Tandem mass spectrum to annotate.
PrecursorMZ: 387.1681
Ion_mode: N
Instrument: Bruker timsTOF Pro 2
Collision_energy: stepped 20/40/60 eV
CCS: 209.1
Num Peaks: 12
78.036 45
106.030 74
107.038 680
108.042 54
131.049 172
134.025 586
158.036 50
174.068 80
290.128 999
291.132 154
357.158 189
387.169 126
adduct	[M-H]-
neutral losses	CH2O (formaldehyde) to 357.158
formula	C19H24N4O5
rdbe	10
smiles	Cc1nc(COc2ccc(NC(=O)C(C)NC(=O)C3CCOCC3)cc2)no1
